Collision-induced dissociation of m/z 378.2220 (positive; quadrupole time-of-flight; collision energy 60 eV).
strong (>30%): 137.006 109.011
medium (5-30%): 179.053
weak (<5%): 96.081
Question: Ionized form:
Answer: [M+H]+
Question: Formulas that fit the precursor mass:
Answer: C19H36ClNO2S (-2.1 ppm), C20H31N3O2S (+2.7 ppm), C12H27F4N7O2 (-4.0 ppm), C13H28FN9OS (+6.8 ppm), C11H30F2N7O3P (+8.3 ppm); 42 CHNOPSFCl formulas within 10 ppm
Question: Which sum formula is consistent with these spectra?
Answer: C20H31N3O2S
Question: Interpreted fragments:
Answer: 179.053 C10H11OS+; 137.006 C7H5OS+; 109.011 C6H5S+
Question: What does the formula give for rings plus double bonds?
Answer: 7
Question: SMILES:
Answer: CCCNC(=O)CN1CCC(NC(=O)c2ccc(SC(C)C)cc2)CC1
